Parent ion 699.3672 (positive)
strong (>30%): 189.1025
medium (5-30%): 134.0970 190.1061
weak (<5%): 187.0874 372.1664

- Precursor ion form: [2M+H]+
- Neutral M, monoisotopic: 349.1790
- Give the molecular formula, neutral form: C21H23N3O2
- What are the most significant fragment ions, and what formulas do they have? 189.1025 C11H13N2O+; 187.0874 C11H11N2O+; 134.0970 C9H12N+
- Identify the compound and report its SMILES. CN1CCc2ccc(NCC(=O)N3CCCc4ccccc43)cc2C1=O
- So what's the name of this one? 2-methyl-7-{[2-oxo-2-(1,2,3,4-tetrahydroquinolin-1-yl)ethyl]amino}-1,2,3,4-tetrahydroisoquinolin-1-one
- Which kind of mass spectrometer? Bruker timsTOF Pro 2
- Collision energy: 60 eV
- Collision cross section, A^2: 264.3
